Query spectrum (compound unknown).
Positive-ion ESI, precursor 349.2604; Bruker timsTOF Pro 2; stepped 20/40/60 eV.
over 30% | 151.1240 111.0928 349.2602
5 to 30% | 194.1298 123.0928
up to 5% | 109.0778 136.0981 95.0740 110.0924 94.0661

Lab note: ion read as [M+H]+, so M = 349.2604 - 1.0073 = 348.2531 Da.
Formula: C19H32N4O2, +1.7 ppm, RDBE 6 (one of 15 candidates at 10 ppm).
What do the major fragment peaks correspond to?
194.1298 C10H16N3O+, loss of C9H17NO
151.1240 C9H15N2+, loss of C10H18N2O2
123.0928 C7H11N2+, loss of C12H22N2O2
111.0928 C6H11N2+, loss of C13H22N2O2
109.0778 C6H9N2+, loss of C13H24N2O2
Confirmed: CCOC1CC(NC(=O)NC(CC)c2c(C)nn(C)c2C)C12CCC2 (C19H32N4O2).
